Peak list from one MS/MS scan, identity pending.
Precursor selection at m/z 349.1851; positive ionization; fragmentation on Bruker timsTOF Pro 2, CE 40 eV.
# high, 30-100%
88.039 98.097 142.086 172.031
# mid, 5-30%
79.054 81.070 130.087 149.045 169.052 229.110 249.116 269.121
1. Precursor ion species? [M+H]+
2. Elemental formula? C15H23F3N4O2
3. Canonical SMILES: c1(NC(=O)N2CCCC(OCCC)CC2)cn(C)nc1C(F)(F)F
